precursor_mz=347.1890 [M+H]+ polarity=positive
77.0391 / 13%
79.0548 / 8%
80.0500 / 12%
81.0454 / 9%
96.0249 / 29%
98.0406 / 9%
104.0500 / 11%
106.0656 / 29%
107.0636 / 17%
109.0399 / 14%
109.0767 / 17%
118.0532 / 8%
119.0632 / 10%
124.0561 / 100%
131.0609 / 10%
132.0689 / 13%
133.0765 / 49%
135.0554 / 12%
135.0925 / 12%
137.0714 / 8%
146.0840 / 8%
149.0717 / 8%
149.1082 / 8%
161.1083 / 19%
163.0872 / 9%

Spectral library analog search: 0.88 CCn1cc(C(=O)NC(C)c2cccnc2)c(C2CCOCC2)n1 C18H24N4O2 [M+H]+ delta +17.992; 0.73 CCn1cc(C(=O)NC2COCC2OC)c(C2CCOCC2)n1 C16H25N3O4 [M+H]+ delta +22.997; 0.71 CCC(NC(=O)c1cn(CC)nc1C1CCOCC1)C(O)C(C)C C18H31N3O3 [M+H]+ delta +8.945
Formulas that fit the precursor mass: C18H23FN4O2 (+3.5 ppm), C18H31FOS2 (+4.9 ppm), C17H27FO6 (+7.4 ppm); 42 CHNOPSFCl formulas within 10 ppm
What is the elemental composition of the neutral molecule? C18H23FN4O2
MS2 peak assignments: 133.0765 C8H9N2+, 124.0561 C7H7FN+, 106.0656 C7H8N+
Structure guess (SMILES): CCn1cc(C(=O)NC(C)c2cncc(F)c2)c(C2CCOCC2)n1
MS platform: Bruker timsTOF Pro 2
Which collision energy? 60 eV
Collision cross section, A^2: 178.9
